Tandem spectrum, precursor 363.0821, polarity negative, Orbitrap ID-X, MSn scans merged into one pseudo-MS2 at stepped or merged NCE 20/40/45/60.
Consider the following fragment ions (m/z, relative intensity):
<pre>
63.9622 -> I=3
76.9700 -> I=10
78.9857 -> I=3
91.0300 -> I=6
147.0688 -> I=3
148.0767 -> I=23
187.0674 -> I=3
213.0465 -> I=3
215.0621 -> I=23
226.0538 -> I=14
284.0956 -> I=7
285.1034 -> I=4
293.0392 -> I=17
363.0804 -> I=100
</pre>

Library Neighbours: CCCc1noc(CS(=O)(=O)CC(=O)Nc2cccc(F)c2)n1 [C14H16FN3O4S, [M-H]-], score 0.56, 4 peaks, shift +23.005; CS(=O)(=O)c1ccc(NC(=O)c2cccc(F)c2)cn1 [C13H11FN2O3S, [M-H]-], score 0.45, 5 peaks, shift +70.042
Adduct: [M-H]-
Candidate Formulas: C17H17FN2O4S (+0.2 ppm), C15H11F3N6O2 (-0.5 ppm), C14H22Cl2N4OS (+0.7 ppm), C18H18F2N2S2 (+3.9 ppm); 70 CHNOPSFCl formulas within 5 ppm
Formula: C17H17FN2O4S
Smiles: CC1(C)Oc2cc(NS(C)(=O)=O)ccc2N(c2ccc(F)cc2)C1=O
